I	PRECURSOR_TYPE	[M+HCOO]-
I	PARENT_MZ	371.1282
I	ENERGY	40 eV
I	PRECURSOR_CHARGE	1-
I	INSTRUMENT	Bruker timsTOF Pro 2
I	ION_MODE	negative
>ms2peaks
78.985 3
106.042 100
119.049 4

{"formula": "C15H22N2O4S", "groups": "amide, methoxy, sulfonamide, benzene ring, piperidine", "smiles": "COc1ccccc1CC(=O)NC1CCN(S(C)(=O)=O)CC1", "name": "N-(1-methanesulfonylpiperidin-4-yl)-2-(2-methoxyphenyl)acetamide"}
